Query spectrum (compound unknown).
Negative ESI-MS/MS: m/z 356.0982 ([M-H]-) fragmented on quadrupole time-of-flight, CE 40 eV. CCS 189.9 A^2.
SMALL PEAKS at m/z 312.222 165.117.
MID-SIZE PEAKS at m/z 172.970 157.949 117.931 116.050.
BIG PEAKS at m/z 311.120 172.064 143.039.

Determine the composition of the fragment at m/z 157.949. C4H3BrN2-
Fragment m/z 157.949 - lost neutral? C11H20NO2
Determine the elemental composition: C15H24BrN3O2
Rings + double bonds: 5
Enter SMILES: CCc1n[nH]c(C(=O)NC(CCO)C2CCCCC2)c1Br
